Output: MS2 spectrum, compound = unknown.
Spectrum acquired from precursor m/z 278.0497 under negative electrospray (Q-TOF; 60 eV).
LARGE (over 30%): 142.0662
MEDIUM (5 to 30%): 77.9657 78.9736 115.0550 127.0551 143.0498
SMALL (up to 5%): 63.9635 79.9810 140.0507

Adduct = [M-H]-
Neutral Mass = 279.0565
Precursor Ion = C13H12NO4S-
Fragments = 127.0551 C10H7-; 78.9736 HNO2S-; 77.9657 NO2S-
Formula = C13H13NO4S
Rdbe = 8
Groups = carboxylic acid; sulfonamide; benzene ring
Smiles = CC(NS(=O)(=O)c1ccc2ccccc2c1)C(=O)O
Name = (2R)-2-(naphthalene-2-sulfonamido)propanoic acid
